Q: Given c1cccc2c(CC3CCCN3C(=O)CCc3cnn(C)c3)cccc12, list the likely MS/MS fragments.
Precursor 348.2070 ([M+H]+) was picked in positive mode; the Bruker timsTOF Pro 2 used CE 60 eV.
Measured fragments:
• 68.0500|7 C4H6N+
• 70.0655|49 C4H8N+
• 83.0603|3 C4H7N2+
• 95.0607|100 C5H7N2+
• 96.0589|2 C6H8O+
• 109.0766|13 C6H9N2+
• 110.0840|6 C6H10N2+
• 115.0545|9
• 137.0713|11 C7H9N2O+
• 141.0703|58 C11H9+
• 152.0617|4 C12H8+
• 153.0697|8 C12H9+
• 165.0701|12 C13H9+
• 167.0851|10 C13H11+
• 179.0839|2 C14H11+
• 180.0937|3 C14H12+
